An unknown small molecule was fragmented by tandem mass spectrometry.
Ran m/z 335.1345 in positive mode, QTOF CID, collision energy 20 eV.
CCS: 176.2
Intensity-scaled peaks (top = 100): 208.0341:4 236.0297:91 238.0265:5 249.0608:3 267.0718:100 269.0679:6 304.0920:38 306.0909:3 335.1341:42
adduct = [M+H]+
neutral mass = 334.1264
precursor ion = C16H20FN4OS+
fragments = 304.0920 C15H15FN3OS+; 267.0718 C11H12FN4OS+; 236.0297 C10H7FN3OS+; 208.0341 C9H7FN3S+
neutral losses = CH5N (methylamine) to 304.0920
formula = C16H19FN4OS
rdbe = 9
groups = amide; thioether; benzene ring; aryl fluoride
smiles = Fc1ccccc1-c1nnc(SCC(=O)NC)n1C1CCCC1
